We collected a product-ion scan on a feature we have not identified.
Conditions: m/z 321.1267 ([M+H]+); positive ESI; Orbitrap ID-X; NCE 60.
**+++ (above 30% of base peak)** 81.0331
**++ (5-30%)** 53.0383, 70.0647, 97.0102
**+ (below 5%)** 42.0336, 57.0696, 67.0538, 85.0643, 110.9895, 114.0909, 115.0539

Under [M+H]+, neutral M equals 321.1267 - 1.0073 = 320.1194 Da.
Elemental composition C16H20N2O3S (-0.1 ppm, RDBE 8), picked from 29 formulas within 5 ppm.
Peak-by-peak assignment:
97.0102 C5H5S+, loss of C11H16N2O3
81.0331 C5H5O+, loss of C11H16N2O2S
70.0647 C4H8N+, loss of C12H13NO3S
53.0383 C4H5+, loss of C12H16N2O3S
Substructure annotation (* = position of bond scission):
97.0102 *Cc1cccs1
81.0331 *Cc1ccco1
Answer: C16H20N2O3S, O=C(NCc1cccs1)N(Cc1ccco1)C1CCOCC1
